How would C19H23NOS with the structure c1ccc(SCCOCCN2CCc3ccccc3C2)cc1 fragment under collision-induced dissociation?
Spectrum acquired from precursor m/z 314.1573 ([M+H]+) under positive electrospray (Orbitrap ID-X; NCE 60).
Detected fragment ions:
30-100% at m/z 109.0105	135.0261	137.0418.
5-30% at m/z 56.0494	58.9949	91.0540	103.0540	104.0619	117.0697	131.0854	160.1121.
0-5% at m/z 115.0541.
